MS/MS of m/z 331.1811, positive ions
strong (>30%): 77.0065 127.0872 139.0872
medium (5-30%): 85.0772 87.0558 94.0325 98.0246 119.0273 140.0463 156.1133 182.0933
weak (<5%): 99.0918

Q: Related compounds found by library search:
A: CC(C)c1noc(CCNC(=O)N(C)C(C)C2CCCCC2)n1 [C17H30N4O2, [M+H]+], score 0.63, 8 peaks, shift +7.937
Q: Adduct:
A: [M+H]+
Q: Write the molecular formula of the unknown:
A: C14H26N4O3S
Q: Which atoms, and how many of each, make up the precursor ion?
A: C14H27N4O3S+
Q: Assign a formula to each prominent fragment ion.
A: 139.0872 C7H11N2O+; 127.0872 C6H11N2O+; 77.0065 C2H5OS+
Q: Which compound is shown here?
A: 3-[2-(2-methylpropane-2-sulfinyl)ethyl]-1-{2-[3-(propan-2-yl)-1,2,4-oxadiazol-5-yl]ethyl}urea
Q: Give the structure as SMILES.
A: CC(C)c1noc(CCNC(=O)NCCS(=O)C(C)(C)C)n1
Q: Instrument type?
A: Bruker timsTOF Pro 2
Q: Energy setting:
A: 40 eV
Q: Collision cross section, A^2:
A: 256.7
